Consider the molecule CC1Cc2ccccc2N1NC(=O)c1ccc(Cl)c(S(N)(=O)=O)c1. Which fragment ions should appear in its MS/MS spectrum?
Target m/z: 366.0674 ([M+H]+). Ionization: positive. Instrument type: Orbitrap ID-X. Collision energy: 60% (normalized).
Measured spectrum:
(132.081 | 58)
(131.073 | 2)
(130.065 | 3)
(119.060 | 2)
(118.065 | 8)
(117.057 | 64)
(109.065 | 10)
(105.070 | 7)
(91.054 | 100)
(65.038 | 6)
